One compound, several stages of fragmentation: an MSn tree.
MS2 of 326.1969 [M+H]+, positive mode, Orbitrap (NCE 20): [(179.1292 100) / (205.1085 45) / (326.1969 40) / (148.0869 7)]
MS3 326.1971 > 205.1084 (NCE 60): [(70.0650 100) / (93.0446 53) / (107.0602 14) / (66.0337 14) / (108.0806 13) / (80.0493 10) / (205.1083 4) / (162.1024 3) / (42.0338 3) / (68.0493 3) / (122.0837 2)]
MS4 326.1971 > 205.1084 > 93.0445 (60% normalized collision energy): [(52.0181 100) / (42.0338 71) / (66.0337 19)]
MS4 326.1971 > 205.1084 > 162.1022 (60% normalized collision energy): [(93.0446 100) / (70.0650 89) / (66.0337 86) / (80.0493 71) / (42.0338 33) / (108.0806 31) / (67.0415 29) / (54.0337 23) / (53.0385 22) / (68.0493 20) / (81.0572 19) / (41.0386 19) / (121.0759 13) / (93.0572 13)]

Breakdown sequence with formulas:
C18H24N5O+ -(C8H11N)-> C10H13N4O+ -(C5H8N2O)-> C5H5N2+
C18H24N5O+ -(C8H11N)-> C10H13N4O+ -(CHNO)-> C9H12N3+
1. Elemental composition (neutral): C18H23N5O
2. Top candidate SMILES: Cc1ccc(NC(=O)NCc2nccc(N3CCCC3)n2)c(C)c1
